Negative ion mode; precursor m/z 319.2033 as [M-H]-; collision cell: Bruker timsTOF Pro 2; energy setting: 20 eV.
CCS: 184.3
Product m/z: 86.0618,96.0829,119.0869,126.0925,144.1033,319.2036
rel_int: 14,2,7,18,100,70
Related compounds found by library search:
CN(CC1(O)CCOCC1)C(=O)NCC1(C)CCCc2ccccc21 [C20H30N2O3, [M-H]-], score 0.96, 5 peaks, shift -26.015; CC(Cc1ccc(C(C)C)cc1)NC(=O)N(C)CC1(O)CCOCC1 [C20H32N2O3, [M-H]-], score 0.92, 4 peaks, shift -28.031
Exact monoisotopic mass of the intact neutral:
320.2100
Candidate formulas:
C15H29FN2O4 (-1.7 ppm), C18H28N2O3 (+1.8 ppm), C12H29N6O2P (+5.0 ppm); 15 CHNOPSFCl formulas within 10 ppm
Candidate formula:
C18H28N2O3
Identify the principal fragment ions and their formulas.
144.1033 C7H14NO2-, 126.0925 C7H12NO-, 119.0869 C9H11-, 86.0618 C4H8NO-
Which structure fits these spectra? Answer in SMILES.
Cc1cccc(C)c1CCNC(=O)N(C)CC1(O)CCOCC1
